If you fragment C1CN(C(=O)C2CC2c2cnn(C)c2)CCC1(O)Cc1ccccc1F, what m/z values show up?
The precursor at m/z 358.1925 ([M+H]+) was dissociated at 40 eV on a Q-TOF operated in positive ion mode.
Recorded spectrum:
80.049:9 94.065:10 95.061:7 104.050:3 108.045:9 109.044:6 121.076:57 122.060:7 131.060:4 134.048:4 149.071:100 192.119:15
CCS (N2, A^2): 188.4
